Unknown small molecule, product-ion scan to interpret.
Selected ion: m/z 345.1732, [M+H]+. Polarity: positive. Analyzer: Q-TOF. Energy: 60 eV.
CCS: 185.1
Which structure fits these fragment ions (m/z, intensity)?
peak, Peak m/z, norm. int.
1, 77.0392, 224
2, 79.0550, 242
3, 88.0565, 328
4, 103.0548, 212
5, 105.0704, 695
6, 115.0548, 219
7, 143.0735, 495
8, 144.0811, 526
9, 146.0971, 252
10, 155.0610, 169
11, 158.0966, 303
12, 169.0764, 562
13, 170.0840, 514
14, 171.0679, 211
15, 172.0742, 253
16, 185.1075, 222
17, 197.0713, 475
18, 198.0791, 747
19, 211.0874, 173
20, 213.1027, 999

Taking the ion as [M+H]+, the neutral mass is 345.1732 - 1.0073 = 344.1659 Da.
10 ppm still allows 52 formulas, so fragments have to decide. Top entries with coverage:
C15H22F2N4O3 -0.2 ppm, 100%
C11H21FN10S +1.1 ppm, 100%
C16H26FN2O3P -1.7 ppm, 100%
C18H21FN4O2 +3.1 ppm, 100%
Tie-break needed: C18H21FN4O2 = C15H22F2N4O3 on fragment coverage. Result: C18H21FN4O2 (+3.1 ppm, RDBE 10).
Main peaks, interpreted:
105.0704 C8H9+, loss of C10H13FN4O2
103.0548 C5H8FO+, loss of C13H14N4O
88.0565 C4H7FN+, loss of C14H15N3O2
Assign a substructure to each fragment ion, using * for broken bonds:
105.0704 *c1cc(C)ccc1C
88.0565 *C1CC(F)CN1*
Answer: C18H21FN4O2, Cc1ccc(C)c(-n2ncc(C(=O)N3CC(F)CC3C(N)=O)c2C)c1
